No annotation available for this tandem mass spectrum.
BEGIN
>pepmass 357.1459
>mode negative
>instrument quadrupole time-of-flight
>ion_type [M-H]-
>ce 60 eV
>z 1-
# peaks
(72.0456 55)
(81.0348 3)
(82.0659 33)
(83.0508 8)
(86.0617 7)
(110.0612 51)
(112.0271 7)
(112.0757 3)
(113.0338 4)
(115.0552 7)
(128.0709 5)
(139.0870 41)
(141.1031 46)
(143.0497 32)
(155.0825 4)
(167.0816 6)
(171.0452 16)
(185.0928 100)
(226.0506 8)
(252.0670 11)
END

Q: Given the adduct [M-H]-, what is the neutral mass? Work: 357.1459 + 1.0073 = 358.1532 Da.
Within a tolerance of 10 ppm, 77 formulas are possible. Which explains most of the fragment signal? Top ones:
C19H22N2O5 +0.9 ppm, 99%
C12H22N8O3S -1.1 ppm, 100%
C17H24F2N2O2S +1.5 ppm, 99%
C13H23N6O4P +3.7 ppm, 98%
C12H19FN8O4 +5.2 ppm, 100%
Tied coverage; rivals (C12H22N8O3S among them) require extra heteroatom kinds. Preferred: C19H22N2O5, +0.9 ppm, RDBE 10.
Interpreting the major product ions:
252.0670 C15H10NO3-, loss of C4H11NO2
185.0928 C8H13N2O3-, loss of C11H8O2
171.0452 C11H7O2-, loss of C8H14N2O3
143.0497 C10H7O-, loss of C9H14N2O4
141.1031 C7H13N2O-, loss of C12H8O4
139.0870 C7H11N2O-, loss of C12H10O4
110.0612 C6H8NO-, loss of C13H13NO4
82.0659 C5H8N-, loss of C14H13NO5
72.0456 C3H6NO-, loss of C16H15NO4
Pretty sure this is (2S,5S)-1-[2-(6-methyl-1-benzofuran-3-yl)acetyl]-5-(methylcarbamoyl)piperidine-2-carboxylic acid, C19H22N2O5, SMILES CNC(=O)C1CCC(C(=O)O)N(C(=O)Cc2coc3cc(C)ccc23)C1.
